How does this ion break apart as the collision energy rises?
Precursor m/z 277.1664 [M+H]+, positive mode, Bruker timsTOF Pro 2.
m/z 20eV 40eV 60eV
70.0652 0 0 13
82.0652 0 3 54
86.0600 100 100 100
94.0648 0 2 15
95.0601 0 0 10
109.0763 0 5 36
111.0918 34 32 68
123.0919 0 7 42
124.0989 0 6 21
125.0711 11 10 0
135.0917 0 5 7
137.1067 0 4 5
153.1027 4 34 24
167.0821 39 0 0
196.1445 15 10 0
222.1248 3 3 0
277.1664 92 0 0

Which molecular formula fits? C14H20N4O2
Connectivity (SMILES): C#CCNC(=O)N1CCOCC1c1c(C)nn(C)c1C
